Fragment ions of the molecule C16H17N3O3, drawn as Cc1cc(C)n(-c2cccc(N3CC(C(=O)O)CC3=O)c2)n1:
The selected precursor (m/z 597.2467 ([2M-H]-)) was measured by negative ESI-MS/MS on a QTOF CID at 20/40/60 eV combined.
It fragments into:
Mz 99.0082 Int 131 C4H3O3- | Mz 254.1298 Int 335 C15H16N3O- | Mz 298.1205 Int 999 C16H16N3O3-
Ion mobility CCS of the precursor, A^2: 242.7
